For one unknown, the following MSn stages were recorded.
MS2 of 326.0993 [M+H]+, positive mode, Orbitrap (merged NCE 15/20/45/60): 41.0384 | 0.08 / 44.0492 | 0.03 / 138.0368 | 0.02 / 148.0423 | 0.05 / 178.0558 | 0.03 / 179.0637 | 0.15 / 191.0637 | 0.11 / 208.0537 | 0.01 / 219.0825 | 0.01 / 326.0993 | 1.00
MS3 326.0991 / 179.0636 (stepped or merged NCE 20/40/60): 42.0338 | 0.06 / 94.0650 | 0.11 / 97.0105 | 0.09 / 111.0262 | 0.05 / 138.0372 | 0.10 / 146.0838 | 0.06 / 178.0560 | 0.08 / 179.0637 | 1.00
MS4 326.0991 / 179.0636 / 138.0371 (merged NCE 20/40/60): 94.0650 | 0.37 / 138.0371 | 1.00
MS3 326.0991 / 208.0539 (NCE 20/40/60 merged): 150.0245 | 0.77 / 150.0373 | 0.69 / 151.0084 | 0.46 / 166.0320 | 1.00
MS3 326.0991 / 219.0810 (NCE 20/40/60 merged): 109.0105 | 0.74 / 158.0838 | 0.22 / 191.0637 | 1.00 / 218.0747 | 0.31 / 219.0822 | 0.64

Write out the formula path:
C14H20N3O2S2+, minus C5H9NO2S gives C9H11N2S+, minus C2H3N gives C7H8NS+
C14H20N3O2S2+, minus C5H10OS gives C9H10N3OS+
C14H20N3O2S2+, minus C3H7O2S gives C11H13N3S+
Which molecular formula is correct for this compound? C14H19N3O2S2
Can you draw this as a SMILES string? Cc1nn(CCNS(=O)(=O)C2CC2)c(C)c1-c1cccs1
